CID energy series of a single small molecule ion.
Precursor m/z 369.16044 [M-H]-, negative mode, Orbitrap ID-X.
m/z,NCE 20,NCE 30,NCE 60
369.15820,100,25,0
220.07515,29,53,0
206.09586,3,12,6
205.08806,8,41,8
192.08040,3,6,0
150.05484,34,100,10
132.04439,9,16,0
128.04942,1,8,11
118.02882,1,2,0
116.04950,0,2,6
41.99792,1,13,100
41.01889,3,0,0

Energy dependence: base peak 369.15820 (C24H21N2O2-) at low CE -> 41.99792 (CNO-) at high CE.
Fragments	220.07515 C15H10NO-; 206.09586 C15H12N-; 205.08806 C15H11N-; 150.05484 C8H8NO2-; 132.04439 C8H6NO-; 128.04942 C9H6N-; 41.99792 CNO-
Formula	C24H22N2O2
Smiles	COc1ccc(C(=O)NCC(c2ccccc2)c2c[nH]c3ccccc23)cc1
